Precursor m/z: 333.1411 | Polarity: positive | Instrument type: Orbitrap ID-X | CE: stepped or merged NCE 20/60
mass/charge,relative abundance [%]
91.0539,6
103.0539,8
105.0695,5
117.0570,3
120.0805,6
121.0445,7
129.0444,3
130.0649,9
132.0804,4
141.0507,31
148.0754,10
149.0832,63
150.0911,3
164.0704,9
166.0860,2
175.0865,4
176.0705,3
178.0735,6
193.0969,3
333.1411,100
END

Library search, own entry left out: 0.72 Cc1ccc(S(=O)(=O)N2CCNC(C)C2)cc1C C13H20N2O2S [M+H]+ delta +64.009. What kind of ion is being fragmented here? [M+H]+. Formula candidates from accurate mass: C18H18F2N2O2 (+0.6 ppm), C11H18F2N8S (-1.5 ppm), C23H21Cl (+1.9 ppm), C10H22F2N4O4S (+2.5 ppm); 32 CHNOPSFCl formulas within 5 ppm. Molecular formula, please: C18H18F2N2O2. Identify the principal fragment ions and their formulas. 149.0832 C9H11NO+; 148.0754 C9H10NO+; 141.0507 C8H7F2+. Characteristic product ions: 91.0539 = benzyl/tropylium. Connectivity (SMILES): O=C(NCCc1cccc(F)c1F)c1cc(=O)[nH]c2c1CCCC2.
